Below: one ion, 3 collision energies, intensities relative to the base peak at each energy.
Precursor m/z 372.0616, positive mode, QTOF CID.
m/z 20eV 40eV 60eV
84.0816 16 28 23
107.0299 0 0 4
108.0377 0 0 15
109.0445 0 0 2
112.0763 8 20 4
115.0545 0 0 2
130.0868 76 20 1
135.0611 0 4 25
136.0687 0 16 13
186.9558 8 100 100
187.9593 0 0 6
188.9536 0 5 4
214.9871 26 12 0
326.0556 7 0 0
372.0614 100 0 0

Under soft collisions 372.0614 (C16H20BrFNO3+) leads; under hard collisions 186.9558 (C7H5BrF+) leads.
Precursor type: [M+H]+
What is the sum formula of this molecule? C16H19BrFNO3
Which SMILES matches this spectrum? CC(Cc1ccc(F)c(Br)c1)C(=O)N1CCC(C)(C(=O)O)C1
